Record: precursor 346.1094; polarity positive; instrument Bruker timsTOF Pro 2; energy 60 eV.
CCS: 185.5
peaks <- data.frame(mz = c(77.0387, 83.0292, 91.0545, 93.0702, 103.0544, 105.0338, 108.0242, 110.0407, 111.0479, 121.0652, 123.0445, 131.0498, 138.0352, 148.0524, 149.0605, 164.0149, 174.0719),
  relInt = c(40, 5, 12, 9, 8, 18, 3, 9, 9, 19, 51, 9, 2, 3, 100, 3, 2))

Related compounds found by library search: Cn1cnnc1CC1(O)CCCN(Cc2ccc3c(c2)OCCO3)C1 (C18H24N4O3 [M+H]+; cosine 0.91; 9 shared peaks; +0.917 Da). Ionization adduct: [M+H]+. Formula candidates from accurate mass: C18H16FNO5 (+2.5 ppm), C16H21F2NOS2 (-3.3 ppm), C15H20FNO5S (-7.2 ppm), C14H18F2N3O3P (-9.4 ppm); 76 CHNOPSFCl formulas within 10 ppm. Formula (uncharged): C18H16FNO5. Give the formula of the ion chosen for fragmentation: C18H17FNO5+. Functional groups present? ester, amide, methoxy, benzene ring, aryl fluoride. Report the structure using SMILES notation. COC(=O)c1cc(NC(=O)Cc2ccc3c(c2)OCCO3)ccc1F.
